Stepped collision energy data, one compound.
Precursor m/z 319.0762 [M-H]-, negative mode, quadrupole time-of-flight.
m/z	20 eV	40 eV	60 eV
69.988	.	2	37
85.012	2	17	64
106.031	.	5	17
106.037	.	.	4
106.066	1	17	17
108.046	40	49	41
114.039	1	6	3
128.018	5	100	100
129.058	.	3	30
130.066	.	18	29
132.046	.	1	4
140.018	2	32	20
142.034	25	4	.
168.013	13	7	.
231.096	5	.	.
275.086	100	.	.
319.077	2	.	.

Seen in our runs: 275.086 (C14H15N2O2S-) tops the low-energy scan, 128.018 (C5H6NOS-) tops the high-energy scan.
1. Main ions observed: 275.086 C14H15N2O2S-; 168.013 C7H6NO2S-; 142.034 C6H8NOS-; 140.018 C6H6NOS-; 130.066 C9H8N-; 129.058 C9H7N-; 128.018 C5H6NOS-; 106.066 C7H8N-
2. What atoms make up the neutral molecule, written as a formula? C15H16N2O4S
3. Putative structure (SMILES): s1c(C)c(C)n(CC(=O)Nc2ccccc2CC(=O)O)c1=O
